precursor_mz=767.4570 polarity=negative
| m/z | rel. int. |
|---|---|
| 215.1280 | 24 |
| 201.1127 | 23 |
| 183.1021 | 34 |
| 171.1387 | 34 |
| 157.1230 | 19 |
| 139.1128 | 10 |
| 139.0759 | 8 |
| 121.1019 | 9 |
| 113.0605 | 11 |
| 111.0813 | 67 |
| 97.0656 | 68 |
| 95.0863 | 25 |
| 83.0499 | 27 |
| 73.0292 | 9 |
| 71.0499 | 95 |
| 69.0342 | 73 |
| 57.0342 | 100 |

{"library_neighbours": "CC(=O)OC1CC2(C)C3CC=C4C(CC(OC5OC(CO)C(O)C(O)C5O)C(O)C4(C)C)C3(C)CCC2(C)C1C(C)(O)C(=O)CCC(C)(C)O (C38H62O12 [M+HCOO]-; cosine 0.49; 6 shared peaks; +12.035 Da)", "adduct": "[M-H]-", "formula": "C41H68O13", "fragments": "183.1021 C10H15O3-, 171.1387 C10H19O2-, 111.0813 C7H11O-, 97.0656 C6H9O-, 83.0499 C5H7O-, 71.0499 C4H7O-, 69.0342 C4H5O-, 57.0342 C3H5O-", "rdbe": "8", "class": "Tetracarboxylic acids and derivatives", "smiles": "CCC(O)CC1CCC(C(C)C(=O)OC(C)CC2CCC(C(C)C(=O)OC(C)CC3CCC(C(C)C(=O)OC(C)CC4CCC(C(C)C(=O)O)O4)O3)O2)O1", "instrument": "Orbitrap ID-X", "collision_energy": "NCE 60"}
